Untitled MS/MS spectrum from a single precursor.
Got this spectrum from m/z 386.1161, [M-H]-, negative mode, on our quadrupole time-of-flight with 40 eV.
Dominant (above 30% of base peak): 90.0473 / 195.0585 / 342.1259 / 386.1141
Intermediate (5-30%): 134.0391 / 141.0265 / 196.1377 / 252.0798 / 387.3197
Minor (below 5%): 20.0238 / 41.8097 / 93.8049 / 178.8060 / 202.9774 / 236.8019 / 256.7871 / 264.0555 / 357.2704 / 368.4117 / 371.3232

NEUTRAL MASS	387.1237
PRECURSOR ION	C21H21ClNO4-
NEUTRAL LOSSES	CO2 (carbon dioxide) to 342.1259
FORMULA	C21H22ClNO4
SMILES	CN(Cc1ccc(C(=O)O)cc1)C(=O)C1(c2ccccc2Cl)CCOCC1
NAME	4-({1-[4-(2-chlorophenyl)oxan-4-yl]-N-methylformamido}methyl)benzoic acid
